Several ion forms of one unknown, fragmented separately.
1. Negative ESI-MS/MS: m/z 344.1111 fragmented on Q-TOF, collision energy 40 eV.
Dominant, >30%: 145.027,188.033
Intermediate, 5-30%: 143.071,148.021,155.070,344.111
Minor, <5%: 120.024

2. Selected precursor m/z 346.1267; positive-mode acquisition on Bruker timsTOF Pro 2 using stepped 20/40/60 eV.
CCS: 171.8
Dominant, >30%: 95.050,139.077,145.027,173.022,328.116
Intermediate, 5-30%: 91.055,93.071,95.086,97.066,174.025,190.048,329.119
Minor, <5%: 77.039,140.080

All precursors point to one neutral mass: 345.1184 from 344.1111 as [M-H]-, 345.1194 from 346.1267 as [M+H]+.
{"formula": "C16H18F3NO4", "fragments": "from the [M-H]- precursor, 188.033 C8H5F3NO-, 145.027 C7H4F3-, 143.071 C7H11O3-", "smiles": "O=C(NCC(C(=O)O)C1CCOCC1)c1ccccc1C(F)(F)F", "name": "2-(oxan-4-yl)-3-{[2-(trifluoromethyl)phenyl]formamido}propanoic acid"}
